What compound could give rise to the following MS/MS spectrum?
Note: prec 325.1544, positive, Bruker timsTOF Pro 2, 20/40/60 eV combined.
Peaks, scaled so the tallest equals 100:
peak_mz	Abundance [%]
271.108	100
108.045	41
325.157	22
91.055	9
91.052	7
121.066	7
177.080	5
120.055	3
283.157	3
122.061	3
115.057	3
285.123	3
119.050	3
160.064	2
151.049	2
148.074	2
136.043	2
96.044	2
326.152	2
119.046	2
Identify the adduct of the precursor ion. [M+H]+. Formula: C19H20N2O3. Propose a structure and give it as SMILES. O(CC1CC1)c1ccc(CNC(=O)C2Cc3ccccc3O2)cn1.
